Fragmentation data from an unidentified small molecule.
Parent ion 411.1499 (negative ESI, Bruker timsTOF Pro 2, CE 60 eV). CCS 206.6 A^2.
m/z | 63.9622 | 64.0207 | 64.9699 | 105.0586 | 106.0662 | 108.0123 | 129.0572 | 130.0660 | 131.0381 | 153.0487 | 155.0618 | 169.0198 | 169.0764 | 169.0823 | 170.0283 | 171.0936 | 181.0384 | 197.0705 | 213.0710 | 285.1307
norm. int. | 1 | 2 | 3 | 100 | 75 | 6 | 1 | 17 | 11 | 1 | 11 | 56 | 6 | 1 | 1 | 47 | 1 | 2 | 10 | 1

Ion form [M-H]-; neutral M computed as 411.1499 + 1.0073 = 412.1572.
Elemental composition C21H24N4O3S (+0.6 ppm, RDBE 12), picked from 158 formulas within 10 ppm.
So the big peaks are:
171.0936 C11H11N2-, loss of C10H12N2O3S
155.0618 C10H7N2-, loss of C11H16N2O3S
108.0123 C2H6NO2S-, loss of C19H17N3O
106.0662 C7H8N-, loss of C14H15N3O3S
105.0586 C7H7N-, loss of C14H16N3O3S
64.9699 HO2S-, loss of C21H22N4O
Taken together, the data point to Cc1cccc(-n2ncc(C(=O)Nc3cc(S(=O)(=O)N(C)C)ccc3C)c2C)c1 (C21H24N4O3S).
